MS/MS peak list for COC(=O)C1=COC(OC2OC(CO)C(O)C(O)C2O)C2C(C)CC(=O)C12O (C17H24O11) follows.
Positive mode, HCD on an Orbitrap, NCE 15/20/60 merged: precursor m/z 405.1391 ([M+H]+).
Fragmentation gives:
[69.033, 3]
[85.028, 5]
[95.049, 23]
[97.028, 4]
[109.065, 3]
[123.008, 3]
[123.044, 11]
[125.023, 35]
[137.060, 3]
[139.039, 11]
[151.039, 13]
[165.055, 5]
[167.034, 2]
[211.060, 100]
[229.071, 19]
[243.087, 65]
